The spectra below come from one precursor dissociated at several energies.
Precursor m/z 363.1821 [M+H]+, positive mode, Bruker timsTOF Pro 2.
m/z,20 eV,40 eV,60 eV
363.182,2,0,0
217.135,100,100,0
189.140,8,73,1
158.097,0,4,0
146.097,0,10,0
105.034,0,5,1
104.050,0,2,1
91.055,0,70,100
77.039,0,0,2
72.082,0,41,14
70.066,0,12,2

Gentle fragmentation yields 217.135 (C13H17N2O+) as the main ion, while stronger fragmentation makes 91.055 (C7H7+) the main ion.
Annotate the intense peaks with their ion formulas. 217.135 C13H17N2O+; 189.140 C12H17N2+; 146.097 C10H12N+; 91.055 C7H7+; 72.082 C4H10N+; 70.066 C4H8N+
What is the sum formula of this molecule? C21H22N4O2
Any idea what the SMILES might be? CN(Cc1noc(-c2ccccc2)n1)C1CCN(Cc2ccccc2)C1=O
Substance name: 1-benzyl-3-{methyl[(5-phenyl-1,2,4-oxadiazol-3-yl)methyl]amino}pyrrolidin-2-one
